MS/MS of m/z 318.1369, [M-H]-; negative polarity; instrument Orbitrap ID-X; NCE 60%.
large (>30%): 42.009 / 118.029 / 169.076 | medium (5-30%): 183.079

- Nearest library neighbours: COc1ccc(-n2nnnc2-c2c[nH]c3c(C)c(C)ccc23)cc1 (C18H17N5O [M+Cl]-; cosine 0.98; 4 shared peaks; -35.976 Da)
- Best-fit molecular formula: C15H18FN5O2
- Count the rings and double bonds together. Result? 9
- Anyone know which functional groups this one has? imide, urea, piperidine, pyrimidine, aryl fluoride
- Tentative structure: O=C1CN(C2CCN(c3ncncc3F)CC2)C(=O)N1C1CC1
